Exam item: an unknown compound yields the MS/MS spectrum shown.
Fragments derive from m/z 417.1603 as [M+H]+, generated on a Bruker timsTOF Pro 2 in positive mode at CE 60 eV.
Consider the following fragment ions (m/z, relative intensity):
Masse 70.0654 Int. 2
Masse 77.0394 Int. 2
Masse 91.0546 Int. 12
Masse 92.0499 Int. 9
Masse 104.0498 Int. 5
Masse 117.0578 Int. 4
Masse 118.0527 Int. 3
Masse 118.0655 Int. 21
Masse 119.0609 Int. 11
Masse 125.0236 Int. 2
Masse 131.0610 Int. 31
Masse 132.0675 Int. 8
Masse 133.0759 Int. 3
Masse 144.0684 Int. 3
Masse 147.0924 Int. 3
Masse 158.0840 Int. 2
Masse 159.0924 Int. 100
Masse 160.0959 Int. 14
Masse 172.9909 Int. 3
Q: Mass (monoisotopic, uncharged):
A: 416.1518
Q: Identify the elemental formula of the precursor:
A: C20H25N4O4S+
Q: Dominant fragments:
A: 159.0924 C10H11N2+, 131.0610 C8H7N2+, 119.0609 C7H7N2+, 104.0498 C7H6N+, 92.0499 C6H6N+
Q: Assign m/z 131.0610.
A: C8H7N2+
Q: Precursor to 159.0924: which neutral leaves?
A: C10H14N2O4S
Q: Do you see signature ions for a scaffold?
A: 77.0394 = phenyl
Q: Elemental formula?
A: C20H24N4O4S
Q: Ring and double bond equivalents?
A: 11
Q: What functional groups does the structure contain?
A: amide; sulfonamide; benzene ring; pyrrolidine; furan; imidazole
Q: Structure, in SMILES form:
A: CCn1c(CNC(=O)c2cc(S(=O)(=O)N3CCCC3)c(C)o2)nc2ccccc21
